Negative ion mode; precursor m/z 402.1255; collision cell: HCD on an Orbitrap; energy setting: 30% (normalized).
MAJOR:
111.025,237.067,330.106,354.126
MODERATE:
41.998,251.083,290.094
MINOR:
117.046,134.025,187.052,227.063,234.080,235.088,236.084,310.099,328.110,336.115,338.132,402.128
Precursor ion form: [M-H]-
Top-ranked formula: C23H18FN3O3
Neutral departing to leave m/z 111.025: C17H13N3O2
Fingerprint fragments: 41.998 = cyanate
Can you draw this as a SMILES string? c1cc(NC(=O)C(C)Oc2ccccc2F)ccc1-c1nc(-c2ccccc2)no1
